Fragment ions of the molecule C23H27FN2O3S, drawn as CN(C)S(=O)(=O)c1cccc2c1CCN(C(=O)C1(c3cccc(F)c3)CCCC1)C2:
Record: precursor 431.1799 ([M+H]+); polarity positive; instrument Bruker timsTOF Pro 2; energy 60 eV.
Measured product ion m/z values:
77.0393  4; 103.0547  15; 109.0452  100; 115.0546  7; 117.0689  11; 130.0657  4; 163.0920  12; 177.0704  3; 196.0686  8; 197.0758  5;
210.0841  3; 225.1069  3
